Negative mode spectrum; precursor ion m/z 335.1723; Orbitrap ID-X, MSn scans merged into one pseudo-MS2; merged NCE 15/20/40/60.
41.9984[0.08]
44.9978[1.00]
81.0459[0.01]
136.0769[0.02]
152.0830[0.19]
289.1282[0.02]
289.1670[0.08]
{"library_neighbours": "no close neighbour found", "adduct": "[M+HCOO]-", "neutral_mass": "290.1743", "formula": "C15H22N4O2", "fragments": "289.1670 C15H21N4O2-; 152.0830 C7H10N3O-; 41.9984 CNO-", "smiles": "Cc1noc(C)c1C(C)(C)NC(=O)c1cnn(C(C)C)c1"}
